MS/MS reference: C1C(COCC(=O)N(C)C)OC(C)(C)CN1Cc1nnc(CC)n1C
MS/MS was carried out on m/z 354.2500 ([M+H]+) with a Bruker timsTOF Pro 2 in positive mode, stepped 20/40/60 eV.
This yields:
FAINT (up to 5%):
82.0658 [C5H8N+] / 86.0606 [C4H8NO+]
MODERATE (5 to 30%):
98.0971 [C6H12N+]
INTENSE (over 30%):
140.1080 [C8H14NO+] / 243.1715 [C12H23N2O3+] / 354.2511 [C17H32N5O3+]
